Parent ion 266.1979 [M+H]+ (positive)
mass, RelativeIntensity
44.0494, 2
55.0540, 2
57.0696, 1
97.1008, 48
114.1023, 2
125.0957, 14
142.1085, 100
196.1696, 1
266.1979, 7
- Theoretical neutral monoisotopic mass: 265.1903
- Formula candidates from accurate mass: C13H23N5O (+1.4 ppm), C10H24FN5O2 (-2.9 ppm), C11H28N3O2P (-4.9 ppm)
- What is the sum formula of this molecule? C13H23N5O
- Molecular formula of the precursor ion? C13H24N5O+
- Exercise: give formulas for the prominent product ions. 142.1085 C5H12N5+; 125.0957 C8H13O+; 97.1008 C7H13+
- SMILES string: CC(CN(C)C(=O)C1CCCC1(C)C)c1nn[nH]n1
- Instrument: Orbitrap ID-X
- CE: NCE 20
